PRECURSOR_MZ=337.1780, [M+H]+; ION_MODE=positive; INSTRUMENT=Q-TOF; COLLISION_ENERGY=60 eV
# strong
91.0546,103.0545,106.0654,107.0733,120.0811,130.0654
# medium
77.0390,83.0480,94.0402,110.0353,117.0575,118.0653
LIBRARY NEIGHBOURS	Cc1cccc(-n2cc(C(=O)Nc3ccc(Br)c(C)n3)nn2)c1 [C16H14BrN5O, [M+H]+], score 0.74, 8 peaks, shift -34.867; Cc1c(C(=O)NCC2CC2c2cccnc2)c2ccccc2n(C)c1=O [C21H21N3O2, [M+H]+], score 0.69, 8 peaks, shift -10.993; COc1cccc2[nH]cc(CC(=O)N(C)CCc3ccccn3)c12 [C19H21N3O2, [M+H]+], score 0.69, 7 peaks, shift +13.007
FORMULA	C18H20N6O
FRAGMENTS	120.0811 C8H10N+; 117.0575 C8H7N+; 110.0353 C4H4N3O+; 107.0733 C7H9N+; 106.0654 C7H8N+; 94.0402 C4H4N3+; 91.0546 C7H7+; 77.0390 C6H5+
DIAGNOSTIC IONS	77.0390 = phenyl
GROUPS	amide, benzene ring, pyrazole
SMILES	C(=O)(Nc1ccnn1C1CCCC1)c1cn(-c2cccc(C)c2)nn1
NAME	N-(1-cyclopentyl-1H-pyrazol-5-yl)-1-(3-methylphenyl)-1H-1,2,3-triazole-4-carboxamide
